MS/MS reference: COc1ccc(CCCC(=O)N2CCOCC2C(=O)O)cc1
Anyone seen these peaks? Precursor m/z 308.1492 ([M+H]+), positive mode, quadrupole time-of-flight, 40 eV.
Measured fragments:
#peak_mz;relative abundance (%);assignment
86.060;24;C4H8NO+
91.054;6;C7H7+
105.070;6;C8H9+
121.065;100;C8H9O+
127.055;4;C10H7+
132.066;12;C5H10NO3+
135.081;35;C9H11O+
144.058;36;C10H8O+
147.082;2;C10H11O+
149.097;11;C10H13O+
159.081;28;C11H11O+
177.092;34;C11H13O2+
Ion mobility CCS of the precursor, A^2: 168.9
